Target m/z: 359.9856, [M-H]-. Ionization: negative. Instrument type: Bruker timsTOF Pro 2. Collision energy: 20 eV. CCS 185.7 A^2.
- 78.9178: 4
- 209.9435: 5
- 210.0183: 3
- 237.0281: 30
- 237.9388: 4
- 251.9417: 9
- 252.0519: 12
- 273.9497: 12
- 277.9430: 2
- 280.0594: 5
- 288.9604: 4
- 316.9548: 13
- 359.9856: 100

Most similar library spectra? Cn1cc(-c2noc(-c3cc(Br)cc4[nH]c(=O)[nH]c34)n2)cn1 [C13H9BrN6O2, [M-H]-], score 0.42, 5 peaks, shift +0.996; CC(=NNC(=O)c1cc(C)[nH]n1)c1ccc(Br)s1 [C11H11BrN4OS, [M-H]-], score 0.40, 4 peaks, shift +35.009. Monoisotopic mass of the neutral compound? 360.9923. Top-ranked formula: C12H8BrN7O2. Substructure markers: 78.9178 = bromide. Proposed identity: 6-bromo-4-[3-(1-methyl-1H-1,2,3-triazol-4-yl)-1,2,4-oxadiazol-5-yl]-2,3-dihydro-1H-1,3-benzodiazol-2-one. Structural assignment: Cn1cc(-c2noc(-c3cc(Br)cc4[nH]c(=O)[nH]c34)n2)nn1.
